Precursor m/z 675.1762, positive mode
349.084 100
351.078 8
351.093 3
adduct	[2M+Na]+
neutral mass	326.0936
formula	C14H18N2O5S
instrument	Bruker timsTOF Pro 2
collision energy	40 eV
ccs	241.6
